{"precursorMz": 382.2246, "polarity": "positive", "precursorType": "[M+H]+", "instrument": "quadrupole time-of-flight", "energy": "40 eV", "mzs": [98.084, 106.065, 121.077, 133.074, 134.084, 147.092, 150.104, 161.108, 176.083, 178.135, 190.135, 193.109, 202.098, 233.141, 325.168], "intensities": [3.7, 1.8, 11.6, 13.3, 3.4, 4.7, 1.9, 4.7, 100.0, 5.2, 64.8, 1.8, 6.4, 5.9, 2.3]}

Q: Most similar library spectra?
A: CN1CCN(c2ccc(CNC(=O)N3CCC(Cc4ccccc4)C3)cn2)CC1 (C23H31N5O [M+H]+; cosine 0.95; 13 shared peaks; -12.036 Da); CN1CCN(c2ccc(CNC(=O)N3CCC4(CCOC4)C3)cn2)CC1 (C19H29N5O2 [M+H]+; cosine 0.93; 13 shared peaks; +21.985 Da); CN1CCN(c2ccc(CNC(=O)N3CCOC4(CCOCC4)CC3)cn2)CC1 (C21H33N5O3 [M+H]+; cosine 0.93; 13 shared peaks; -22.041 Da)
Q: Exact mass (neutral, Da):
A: 381.2165
Q: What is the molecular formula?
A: C21H27N5O2
Q: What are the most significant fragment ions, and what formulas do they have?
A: 190.135 C11H16N3+; 176.083 C9H10N3O+; 121.077 C7H9N2+
Q: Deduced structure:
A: CN1CCN(c2ccc(CNC(=O)NC3c4ccccc4CC3O)cn2)CC1
